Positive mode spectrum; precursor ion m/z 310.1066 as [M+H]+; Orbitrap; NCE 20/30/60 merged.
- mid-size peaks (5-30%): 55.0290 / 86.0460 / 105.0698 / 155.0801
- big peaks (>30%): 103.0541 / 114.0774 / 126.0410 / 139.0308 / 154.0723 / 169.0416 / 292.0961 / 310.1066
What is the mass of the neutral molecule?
309.0993
Formula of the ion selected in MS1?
C13H17ClN5O2+
Which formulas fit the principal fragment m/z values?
292.0961 C13H15ClN5O+, 169.0416 C9H10ClO+, 154.0723 C5H8N5O+, 139.0308 C8H8Cl+, 114.0774 C3H8N5+
Q: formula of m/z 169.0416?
C9H10ClO+
What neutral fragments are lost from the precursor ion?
H2O (water) to 292.0961
Write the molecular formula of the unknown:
C13H16ClN5O2
Ring/double-bond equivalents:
8
Substructures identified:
amide; benzene ring; aryl chloride
Report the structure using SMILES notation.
CCn1nnc(NC(=O)COc2cc(C)c(Cl)c(C)c2)n1
